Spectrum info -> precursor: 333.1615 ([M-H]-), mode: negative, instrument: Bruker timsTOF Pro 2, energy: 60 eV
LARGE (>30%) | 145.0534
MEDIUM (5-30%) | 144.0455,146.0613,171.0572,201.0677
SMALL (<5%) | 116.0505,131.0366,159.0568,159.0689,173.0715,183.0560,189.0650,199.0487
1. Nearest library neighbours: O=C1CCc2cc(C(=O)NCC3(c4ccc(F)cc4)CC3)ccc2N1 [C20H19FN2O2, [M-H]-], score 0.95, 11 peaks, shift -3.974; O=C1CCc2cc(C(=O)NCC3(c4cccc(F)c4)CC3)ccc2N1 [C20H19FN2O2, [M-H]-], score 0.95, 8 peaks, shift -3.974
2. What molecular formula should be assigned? C21H22N2O2
3. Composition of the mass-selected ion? C21H21N2O2-
4. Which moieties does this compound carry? amide; lactam; benzene ring
5. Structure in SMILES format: c1c(C(=O)NCC2(c3ccccc3C)CC2)ccc2c1CCC(=O)N2
